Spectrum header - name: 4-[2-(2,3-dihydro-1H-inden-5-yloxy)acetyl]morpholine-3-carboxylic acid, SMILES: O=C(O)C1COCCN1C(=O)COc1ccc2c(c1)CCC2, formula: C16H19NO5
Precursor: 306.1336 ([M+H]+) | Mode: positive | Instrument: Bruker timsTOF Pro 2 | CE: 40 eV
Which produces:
strong (>30%): 91.055 [C7H7+] 115.055 [C9H7+] 117.071 [C9H9+] 119.086 [C9H11+] 147.081 [C10H11O+]
medium (5-30%): 86.060 [C4H8NO+] 98.061 [C5H8NO+] 116.072 [C5H10NO2+] 127.063 [C6H9NO2+] 144.066 [C6H10NO3+] 145.076 [C6H11NO3+]
weak (<5%): 134.072 [C9H10O+]
